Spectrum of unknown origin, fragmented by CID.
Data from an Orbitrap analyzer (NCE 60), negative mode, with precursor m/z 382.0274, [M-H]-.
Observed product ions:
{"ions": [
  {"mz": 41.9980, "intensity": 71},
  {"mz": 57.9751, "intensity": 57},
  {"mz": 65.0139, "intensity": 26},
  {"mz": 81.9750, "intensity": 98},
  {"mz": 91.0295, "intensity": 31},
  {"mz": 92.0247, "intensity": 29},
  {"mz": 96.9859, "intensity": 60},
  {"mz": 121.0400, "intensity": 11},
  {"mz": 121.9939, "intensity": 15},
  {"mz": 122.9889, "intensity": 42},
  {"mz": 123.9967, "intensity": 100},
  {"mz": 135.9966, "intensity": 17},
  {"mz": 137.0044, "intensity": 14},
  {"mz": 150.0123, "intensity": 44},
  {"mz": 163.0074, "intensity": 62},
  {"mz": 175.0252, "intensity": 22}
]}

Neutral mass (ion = [M-H]-): 382.0274 + 1.0073 = 383.0347 Da.
Within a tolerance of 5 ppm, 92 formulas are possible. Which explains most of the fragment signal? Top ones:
C10H11F2N5O7S -0.1 ppm, 100%
C14H6FN9O2S -0.6 ppm, 100%
C16H9F4N3O2S -1.3 ppm, 100%
C15H10N7O2PS -2.0 ppm, 100%
C13H13N5O5S2 -3.0 ppm, 100%
Result: C13H13N5O5S2 (-3.0 ppm, RDBE 10). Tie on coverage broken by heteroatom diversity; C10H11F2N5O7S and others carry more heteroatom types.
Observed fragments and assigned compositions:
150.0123 C6H4N3S-, loss of C7H8N2O5S
135.9966 C5H2N3S-, loss of C8H10N2O5S
123.9967 C4H2N3S-, loss of C9H10N2O5S
122.9889 C4HN3S-, loss of C9H11N2O5S
96.9859 C3HN2S-, loss of C10H11N3O5S
81.9750 C3NS-, loss of C10H12N4O5S
65.0139 C3HN2-, loss of C10H11N3O5S2
57.9751 CNS-, loss of C12H12N4O5S
41.9980 CNO-, loss of C12H12N4O4S2; cyanate
The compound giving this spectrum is ceftizoxime, C13H13N5O5S2, SMILES CON=C(C(=O)NC1C(=O)N2C(C(=O)O)=CCSC12)c1csc(N)n1.
